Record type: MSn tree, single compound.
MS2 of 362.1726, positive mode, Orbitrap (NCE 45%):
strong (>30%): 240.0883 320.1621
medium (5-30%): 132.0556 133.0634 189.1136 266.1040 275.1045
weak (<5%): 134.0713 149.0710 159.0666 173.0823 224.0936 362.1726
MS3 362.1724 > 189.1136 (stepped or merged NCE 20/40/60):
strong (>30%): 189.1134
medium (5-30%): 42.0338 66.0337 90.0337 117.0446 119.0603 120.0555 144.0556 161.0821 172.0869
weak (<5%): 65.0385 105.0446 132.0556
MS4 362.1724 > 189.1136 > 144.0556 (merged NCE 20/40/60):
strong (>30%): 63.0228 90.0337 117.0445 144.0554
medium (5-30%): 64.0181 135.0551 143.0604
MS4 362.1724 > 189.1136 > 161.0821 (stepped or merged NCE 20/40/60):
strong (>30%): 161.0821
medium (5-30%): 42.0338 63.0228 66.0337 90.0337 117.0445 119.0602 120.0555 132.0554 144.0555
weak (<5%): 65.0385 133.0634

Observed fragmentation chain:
C19H20N7O+ -(C9H7N3O)-> C10H13N4+ -(C2H7N)-> C8H6N3+
C19H20N7O+ -(C9H7N3O)-> C10H13N4+ -(C2H4)-> C8H9N4+
- How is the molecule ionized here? [M+H]+
- So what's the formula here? C19H19N7O
- What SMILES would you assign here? CCn1cc(C2CC(=O)Nc3c2c(C)nn3-c2nc3ccccc3[nH]2)cn1
- Library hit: 1-(1H-1,3-BENZODIAZOL-2-YL)-4-(1-ETHYL-1H-PYRAZOL-4-YL)-3-METHYL-1H,4H,5H,6H,7H-PYRAZOLO[3,4-B]PYRIDIN-6-ONE
